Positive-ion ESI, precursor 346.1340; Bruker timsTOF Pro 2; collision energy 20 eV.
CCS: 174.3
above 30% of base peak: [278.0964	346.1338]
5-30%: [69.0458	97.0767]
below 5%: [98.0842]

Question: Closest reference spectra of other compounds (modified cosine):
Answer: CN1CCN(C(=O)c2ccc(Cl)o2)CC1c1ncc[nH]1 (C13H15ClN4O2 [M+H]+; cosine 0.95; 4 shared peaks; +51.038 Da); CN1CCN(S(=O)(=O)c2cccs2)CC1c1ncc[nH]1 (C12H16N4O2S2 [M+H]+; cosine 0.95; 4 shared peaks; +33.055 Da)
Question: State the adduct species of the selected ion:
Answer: [M+H]+
Question: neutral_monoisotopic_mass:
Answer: 345.1259
Question: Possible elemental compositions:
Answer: C11H22F3N5S2 (-0.4 ppm), C16H16F5N3 (+0.8 ppm), C10H18F3N5O5 (+2.1 ppm), C16H19N5O2S (+2.3 ppm), C13H23N5O2S2 (-7.5 ppm); 67 CHNOPSFCl formulas within 10 ppm
Question: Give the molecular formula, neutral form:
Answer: C16H19N5O2S
Question: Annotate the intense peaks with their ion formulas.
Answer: 278.0964 C13H16N3O2S+; 98.0842 C5H10N2+; 97.0767 C5H9N2+; 69.0458 C3H5N2+
Question: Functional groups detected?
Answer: tertiary amine, nitrile, sulfonamide, benzene ring, piperazine, imidazole
Question: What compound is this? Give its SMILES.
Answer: Cc1cccc(S(=O)(=O)N2CCN(C)C(c3ncc[nH]3)C2)c1C#N
